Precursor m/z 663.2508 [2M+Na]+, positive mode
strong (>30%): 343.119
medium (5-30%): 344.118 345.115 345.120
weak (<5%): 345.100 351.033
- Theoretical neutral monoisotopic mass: 320.1292
- What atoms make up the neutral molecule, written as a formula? C17H21ClN2O2
- Looking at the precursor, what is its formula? C34H42Cl2N4NaO4+
- Instrument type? Bruker timsTOF Pro 2
- Energy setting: 20 eV
- Collision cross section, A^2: 245.7
